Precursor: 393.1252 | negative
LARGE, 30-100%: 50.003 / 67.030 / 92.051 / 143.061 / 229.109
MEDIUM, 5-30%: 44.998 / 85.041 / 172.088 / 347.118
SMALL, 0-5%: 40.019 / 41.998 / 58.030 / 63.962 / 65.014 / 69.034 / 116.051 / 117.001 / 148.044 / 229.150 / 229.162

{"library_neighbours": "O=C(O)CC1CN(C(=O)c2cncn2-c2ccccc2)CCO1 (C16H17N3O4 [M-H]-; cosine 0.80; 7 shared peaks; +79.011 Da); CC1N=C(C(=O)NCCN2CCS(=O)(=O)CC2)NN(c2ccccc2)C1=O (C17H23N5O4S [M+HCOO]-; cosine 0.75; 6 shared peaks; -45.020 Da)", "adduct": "[M+HCOO]-", "formula": "C16H20N4O3S", "fragments": "229.109 C12H13N4O-; 143.061 C9H7N2-; 92.051 C6H6N-; 67.030 C3H3N2-; 50.003 C3N-", "smiles": "CN(C(=O)NCc1ccccc1-n1ccnc1)C1CCS(=O)(=O)C1", "instrument": "Orbitrap ID-X, MSn scans merged into one pseudo-MS2", "collision_energy": "merged NCE 15/20/40/60"}
